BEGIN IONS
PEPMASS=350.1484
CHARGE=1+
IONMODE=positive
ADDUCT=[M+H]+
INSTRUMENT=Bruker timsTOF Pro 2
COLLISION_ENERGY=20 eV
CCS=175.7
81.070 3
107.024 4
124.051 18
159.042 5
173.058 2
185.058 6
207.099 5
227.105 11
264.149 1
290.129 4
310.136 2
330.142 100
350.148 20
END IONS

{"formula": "C18H18F3N3O", "groups": "amide, benzene ring, trifluoromethyl", "smiles": "O=C(NCC1(c2cccc(C(F)(F)F)c2)CCCC1)c1cnccn1", "name": "N-({1-[3-(trifluoromethyl)phenyl]cyclopentyl}methyl)pyrazine-2-carboxamide"}
